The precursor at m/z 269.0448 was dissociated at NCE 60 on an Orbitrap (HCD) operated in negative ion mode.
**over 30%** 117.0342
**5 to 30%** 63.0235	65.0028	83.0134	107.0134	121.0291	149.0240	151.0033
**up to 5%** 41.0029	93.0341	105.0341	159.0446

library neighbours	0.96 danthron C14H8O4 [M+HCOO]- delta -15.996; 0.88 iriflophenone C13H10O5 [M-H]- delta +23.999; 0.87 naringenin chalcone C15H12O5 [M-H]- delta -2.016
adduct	[M-H]-
neutral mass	270.0528
formula	C15H10O5
fragments	151.0033 C7H3O4-, 149.0240 C8H5O3-, 117.0342 C8H5O-, 63.0235 C5H3-
diagnostic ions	151.0033 = flavonoid A-ring RDA ion (1,3A-)
class	Flavones
np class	Shikimates and Phenylpropanoids / Flavonoids / Flavones
name	apigenin
smiles	O=c1cc(-c2ccc(O)cc2)oc2cc(O)cc(O)c12
reported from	Matricaria chamomilla, Olea europaea, among others
